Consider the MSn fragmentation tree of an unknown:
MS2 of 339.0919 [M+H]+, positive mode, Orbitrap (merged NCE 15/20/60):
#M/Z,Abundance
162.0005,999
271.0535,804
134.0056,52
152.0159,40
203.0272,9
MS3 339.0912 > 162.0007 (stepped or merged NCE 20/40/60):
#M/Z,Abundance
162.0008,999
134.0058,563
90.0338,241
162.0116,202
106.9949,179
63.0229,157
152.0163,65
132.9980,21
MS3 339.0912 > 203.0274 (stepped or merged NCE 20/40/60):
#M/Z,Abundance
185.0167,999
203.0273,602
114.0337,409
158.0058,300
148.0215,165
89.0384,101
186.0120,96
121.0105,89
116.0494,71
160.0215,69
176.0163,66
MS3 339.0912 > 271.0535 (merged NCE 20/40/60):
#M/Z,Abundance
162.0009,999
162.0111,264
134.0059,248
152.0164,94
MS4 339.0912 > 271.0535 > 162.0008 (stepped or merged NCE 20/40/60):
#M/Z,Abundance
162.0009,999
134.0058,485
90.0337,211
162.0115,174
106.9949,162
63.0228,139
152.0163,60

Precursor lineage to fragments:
C17H15N4O2S+ -(C9H11N3O)-> C8H4NOS+
C17H15N4O2S+ -(C7H8N2O)-> C10H7N2OS+
C17H15N4O2S+ -(C3H4N2)-> C14H11N2O2S+ -(C6H7NO)-> C8H4NOS+
FORMULA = C17H14N4O2S
SMILES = O=C(NCC(c1ccco1)n1cccn1)c1ccc2ncsc2c1
